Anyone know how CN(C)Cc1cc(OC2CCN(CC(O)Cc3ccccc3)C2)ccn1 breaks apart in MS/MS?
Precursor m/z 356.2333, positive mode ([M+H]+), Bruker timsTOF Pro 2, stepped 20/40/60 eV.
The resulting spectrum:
70.0654; 131 | 82.0653; 23 | 84.0809; 72 | 91.0545; 299 | 100.0759; 148 | 113.0835; 23 | 115.0545; 33 | 117.0701; 76 | 153.1026; 114 | 186.1277; 27 | 204.1389; 999 | 356.2337; 334
